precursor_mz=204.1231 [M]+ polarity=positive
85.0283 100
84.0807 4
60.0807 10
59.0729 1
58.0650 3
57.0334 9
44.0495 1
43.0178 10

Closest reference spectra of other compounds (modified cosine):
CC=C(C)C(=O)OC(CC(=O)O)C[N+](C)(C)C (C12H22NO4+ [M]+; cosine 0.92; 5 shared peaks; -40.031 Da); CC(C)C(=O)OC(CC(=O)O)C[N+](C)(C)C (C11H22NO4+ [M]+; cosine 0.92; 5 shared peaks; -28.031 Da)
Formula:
C9H18NO4+
Assigned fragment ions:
85.0283 C4H5O2+, 60.0807 C3H10N+, 43.0178 C2H3O+
Which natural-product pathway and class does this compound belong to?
Fatty acids; Fatty esters; Fatty acyl carnitines
Putative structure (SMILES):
CC(=O)OC(CC(=O)O)C[N+](C)(C)C
Which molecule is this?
Acetyl-L-carnitine
Taxa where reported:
Homo sapiens, Caenorhabditis elegans
Instrument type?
Orbitrap ID-X
Collision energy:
NCE 60%
